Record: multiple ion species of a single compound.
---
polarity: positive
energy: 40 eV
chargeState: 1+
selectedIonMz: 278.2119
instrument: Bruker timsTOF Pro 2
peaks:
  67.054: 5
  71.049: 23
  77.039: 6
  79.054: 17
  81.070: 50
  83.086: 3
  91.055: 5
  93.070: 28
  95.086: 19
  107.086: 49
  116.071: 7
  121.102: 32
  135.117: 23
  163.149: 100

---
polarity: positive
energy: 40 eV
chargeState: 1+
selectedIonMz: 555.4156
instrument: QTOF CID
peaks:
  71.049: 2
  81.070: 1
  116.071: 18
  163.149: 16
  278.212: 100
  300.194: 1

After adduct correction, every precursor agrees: 277.2046 from 278.2119 as [M+H]+, 277.2042 from 555.4156 as [2M+H]+.
1. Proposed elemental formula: C17H27NO2
2. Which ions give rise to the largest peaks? from the [M+H]+ precursor, 163.149 C12H19+; 121.102 C9H13+; 107.086 C8H11+; 93.070 C7H9+; 81.070 C6H9+
3. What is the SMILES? CC(NC(=O)C1CCCO1)C12CC3CC(CC(C3)C1)C2
